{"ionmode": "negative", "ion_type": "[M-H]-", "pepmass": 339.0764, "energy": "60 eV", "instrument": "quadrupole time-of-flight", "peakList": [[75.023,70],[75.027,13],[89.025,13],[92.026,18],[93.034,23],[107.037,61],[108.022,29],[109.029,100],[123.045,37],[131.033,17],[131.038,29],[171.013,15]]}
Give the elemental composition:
C13H16N4O5S
Tentative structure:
CCn1nncc1CNS(=O)(=O)c1ccc(C(=O)O)c(OC)c1
Record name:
4-{[(1-ethyl-1H-1,2,3-triazol-5-yl)methyl]sulfamoyl}-2-methoxybenzoic acid
